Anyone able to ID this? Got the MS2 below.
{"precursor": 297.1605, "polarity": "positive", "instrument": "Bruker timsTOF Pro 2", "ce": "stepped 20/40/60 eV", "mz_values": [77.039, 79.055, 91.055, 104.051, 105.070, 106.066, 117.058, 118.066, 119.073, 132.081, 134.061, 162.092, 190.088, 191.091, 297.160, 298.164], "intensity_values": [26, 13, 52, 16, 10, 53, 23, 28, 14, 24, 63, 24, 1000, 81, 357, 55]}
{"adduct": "[M+H]+", "formula": "C18H20N2O2", "smiles": "CN(C(=O)c1ccc(N2CCOCC2)cc1)c1ccccc1"}
